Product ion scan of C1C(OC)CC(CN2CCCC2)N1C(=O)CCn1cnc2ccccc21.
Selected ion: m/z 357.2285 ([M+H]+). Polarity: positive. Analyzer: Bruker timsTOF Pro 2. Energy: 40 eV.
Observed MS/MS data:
82.0657 -- 0.08,
84.0815 -- 0.05,
114.0917 -- 0.17,
131.0608 -- 0.13,
168.1023 -- 1.00,
239.1762 -- 0.13,
240.1504 -- 0.05,
286.1554 -- 0.17
Ion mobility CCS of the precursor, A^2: 175.5
